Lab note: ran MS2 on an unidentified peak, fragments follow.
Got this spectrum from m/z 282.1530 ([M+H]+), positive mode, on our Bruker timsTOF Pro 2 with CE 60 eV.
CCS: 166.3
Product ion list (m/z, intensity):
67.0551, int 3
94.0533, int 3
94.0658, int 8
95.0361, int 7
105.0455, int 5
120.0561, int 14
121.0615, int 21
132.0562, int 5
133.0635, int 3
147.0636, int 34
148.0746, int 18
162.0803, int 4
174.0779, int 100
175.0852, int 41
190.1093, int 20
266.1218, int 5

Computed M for [M+H]+: 282.1530 - 1.0073 = 281.1457
At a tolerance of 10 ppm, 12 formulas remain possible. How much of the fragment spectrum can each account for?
C13H17F2N5 +1.9 ppm, 80%
C11H23NO7 -6.1 ppm, 21%
C12H21F2NO4 +6.6 ppm, 24%
C8H20FN7OS +8.2 ppm, 36%
Most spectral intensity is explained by C13H17F2N5; it sits at +1.9 ppm with RDBE 7.
Key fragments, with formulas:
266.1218 C12H14F2N5+, loss of CH4
190.1093 C9H12N5+, loss of C4H6F2
175.0852 C8H9N5+, loss of C5H9F2
174.0779 C8H8N5+, loss of C5H10F2
148.0746 C7H8N4+, loss of C6H10F2N
Substructure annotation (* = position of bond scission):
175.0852 *N(*)c1cc(C(C)C)nc2ncnn12
Confirmed: CC(C)c1cc(N2CC(CC(F)F)C2)n2ncnc2n1 (C13H17F2N5).
Caveat: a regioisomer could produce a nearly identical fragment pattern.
